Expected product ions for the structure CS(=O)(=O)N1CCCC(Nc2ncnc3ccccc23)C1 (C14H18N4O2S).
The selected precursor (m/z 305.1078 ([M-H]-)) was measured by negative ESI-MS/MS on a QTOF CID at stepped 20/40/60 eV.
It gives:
78.9738 2 <HNO2S->, 93.9972 5 <CH4NO2S->, 117.0455 9, 142.0405 3 <C8H4N3->, 144.0570 19 <C8H6N3->, 227.1305 100 <C13H15N4->, 305.1085 60 <C14H17N4O2S->
CCS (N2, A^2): 168.9
